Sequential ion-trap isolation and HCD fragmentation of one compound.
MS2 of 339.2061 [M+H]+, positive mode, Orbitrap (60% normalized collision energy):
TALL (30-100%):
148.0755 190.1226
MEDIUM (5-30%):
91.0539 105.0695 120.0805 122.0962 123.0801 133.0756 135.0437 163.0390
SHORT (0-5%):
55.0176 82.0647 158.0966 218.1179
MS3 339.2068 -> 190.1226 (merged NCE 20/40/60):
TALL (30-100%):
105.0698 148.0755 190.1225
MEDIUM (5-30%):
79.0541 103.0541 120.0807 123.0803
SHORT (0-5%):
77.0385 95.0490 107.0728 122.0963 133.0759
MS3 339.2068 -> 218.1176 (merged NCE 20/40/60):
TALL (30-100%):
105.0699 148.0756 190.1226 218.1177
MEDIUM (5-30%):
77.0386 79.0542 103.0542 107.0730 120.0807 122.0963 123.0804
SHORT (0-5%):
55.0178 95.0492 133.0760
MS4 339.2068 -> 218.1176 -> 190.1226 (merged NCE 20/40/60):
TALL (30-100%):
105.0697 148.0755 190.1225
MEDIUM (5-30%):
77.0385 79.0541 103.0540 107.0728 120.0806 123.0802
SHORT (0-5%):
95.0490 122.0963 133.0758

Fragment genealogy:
C21H27N2O2+ -(C9H11NO)-> C12H16NO+
C21H27N2O2+ -(C8H11N)-> C13H16NO2+ -(CO)-> C12H16NO+
1. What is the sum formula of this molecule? C21H26N2O2
2. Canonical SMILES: Cc1cccc(NC(=O)CCCC(=O)Nc2cccc(C)c2C)c1C
3. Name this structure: N,N'-bis(2,3-dimethylphenyl)pentanediamide
